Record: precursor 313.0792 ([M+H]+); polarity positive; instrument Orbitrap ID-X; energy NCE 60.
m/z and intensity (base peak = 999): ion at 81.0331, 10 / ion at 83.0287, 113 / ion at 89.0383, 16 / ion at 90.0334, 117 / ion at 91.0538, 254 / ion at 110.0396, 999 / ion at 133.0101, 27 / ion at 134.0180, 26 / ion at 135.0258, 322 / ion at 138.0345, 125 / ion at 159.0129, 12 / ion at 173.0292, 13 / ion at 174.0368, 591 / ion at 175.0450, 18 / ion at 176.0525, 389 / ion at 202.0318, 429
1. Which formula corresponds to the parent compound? C17H13FN2OS
2. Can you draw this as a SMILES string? Cc1nc(-c2ccc(C(=O)Nc3ccccc3F)cc2)cs1
